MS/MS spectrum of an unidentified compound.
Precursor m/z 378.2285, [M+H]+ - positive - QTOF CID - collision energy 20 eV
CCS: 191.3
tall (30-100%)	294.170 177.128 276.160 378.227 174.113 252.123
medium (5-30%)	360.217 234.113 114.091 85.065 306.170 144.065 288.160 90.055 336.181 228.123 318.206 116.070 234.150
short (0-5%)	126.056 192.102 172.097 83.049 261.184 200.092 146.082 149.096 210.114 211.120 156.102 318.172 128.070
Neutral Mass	377.2202
Precursor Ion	C21H32NO5+
Neutral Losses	H2O (water) to 360.217
Formula	C21H31NO5
Rdbe	7
Groups	carboxylic acid, amide, benzene ring
Name	3-{2-[5-methyl-2-(propan-2-yl)phenoxy]-N-(oxan-4-yl)propanamido}propanoic acid
Smiles	Cc1ccc(C(C)C)c(OC(C)C(=O)N(CCC(=O)O)C2CCOCC2)c1
